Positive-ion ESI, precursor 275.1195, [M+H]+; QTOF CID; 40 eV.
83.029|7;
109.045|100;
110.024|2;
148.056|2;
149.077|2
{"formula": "C15H15FN2O2", "fragments": "109.045 C7H6F+", "diagnostic_ions": "109.045 = fluorobenzyl", "smiles": "Cc1cc(C(=O)N(Cc2ccccc2F)C2CC2)no1"}
